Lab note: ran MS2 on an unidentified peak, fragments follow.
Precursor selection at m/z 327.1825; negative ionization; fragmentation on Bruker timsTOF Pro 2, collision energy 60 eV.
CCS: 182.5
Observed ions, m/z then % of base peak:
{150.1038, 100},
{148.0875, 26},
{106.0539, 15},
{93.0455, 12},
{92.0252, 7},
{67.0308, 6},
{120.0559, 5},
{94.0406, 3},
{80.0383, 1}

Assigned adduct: [M-H]-. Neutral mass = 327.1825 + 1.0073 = 328.1898 Da.
Accurate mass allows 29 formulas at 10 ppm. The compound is C18H24N4O2 (-0.5 ppm, 9 rings plus double bonds).
What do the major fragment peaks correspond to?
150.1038 C8H12N3-, loss of C10H11NO2
148.0875 C8H10N3-, loss of C10H13NO2
106.0539 C6H6N2-, loss of C12H17N2O2
93.0455 C5H5N2-, loss of C13H18N2O2
92.0252 C4H2N3-, loss of C14H21NO2
Interpreted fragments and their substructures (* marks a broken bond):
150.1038 *N1CCCCC1c1ncc[nH]1
148.0875 *N1CCCCC1c1ncc[nH]1
106.0539 *CCC(*)c1ncc[nH]1
93.0455 *CC(*)c1ncc[nH]1
Formula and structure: C18H24N4O2; COCC(NC(=O)N1CCCCC1c1ncc[nH]1)c1ccccc1
